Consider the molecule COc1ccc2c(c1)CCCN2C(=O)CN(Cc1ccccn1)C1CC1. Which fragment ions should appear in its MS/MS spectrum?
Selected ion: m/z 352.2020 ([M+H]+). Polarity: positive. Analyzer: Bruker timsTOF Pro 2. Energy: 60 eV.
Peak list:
strong (>30%): 92.050
medium (5-30%): 117.059 118.065 120.081 130.066 131.068 132.079 148.076 161.108
weak (<5%): 65.040 80.050 106.066 133.053 134.097
